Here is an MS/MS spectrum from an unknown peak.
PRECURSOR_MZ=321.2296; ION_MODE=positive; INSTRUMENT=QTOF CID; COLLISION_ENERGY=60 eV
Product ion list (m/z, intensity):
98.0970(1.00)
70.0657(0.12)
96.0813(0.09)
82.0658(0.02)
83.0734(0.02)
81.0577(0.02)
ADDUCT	[M+H]+
PRECURSOR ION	C17H29N4O2+
FRAGMENTS	98.0970 C6H12N+, 96.0813 C6H10N+, 70.0657 C4H8N+
FORMULA	C17H28N4O2
GROUPS	amide, tertiary amine, piperidine, piperazine
SMILES	c1c(C(=O)N2CCN(C3CCCN(C)C3)CC2)noc1C(C)C
